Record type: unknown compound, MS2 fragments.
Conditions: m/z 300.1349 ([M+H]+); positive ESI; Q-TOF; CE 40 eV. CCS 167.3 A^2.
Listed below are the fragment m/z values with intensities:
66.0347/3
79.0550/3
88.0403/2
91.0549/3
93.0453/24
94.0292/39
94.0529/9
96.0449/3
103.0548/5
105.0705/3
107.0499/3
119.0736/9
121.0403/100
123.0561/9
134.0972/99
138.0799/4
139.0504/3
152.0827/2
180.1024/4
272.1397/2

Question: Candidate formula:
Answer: C16H17N3O3
Question: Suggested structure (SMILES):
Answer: n1cnc(C)c(C(=O)N(C)C(Cc2ccccc2)C(=O)O)c1
